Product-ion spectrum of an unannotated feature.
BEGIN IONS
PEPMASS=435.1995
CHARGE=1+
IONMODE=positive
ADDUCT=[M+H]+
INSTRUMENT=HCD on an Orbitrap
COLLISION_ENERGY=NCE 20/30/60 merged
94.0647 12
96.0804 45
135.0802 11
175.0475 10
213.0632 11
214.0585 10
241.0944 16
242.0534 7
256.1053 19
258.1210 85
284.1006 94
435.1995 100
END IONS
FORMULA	C22H25F3N4O2
SMILES	c1cc(OC)ccc1CCNC(=O)N1CCC2CN(c3ccc(C(F)(F)F)cn3)CC21
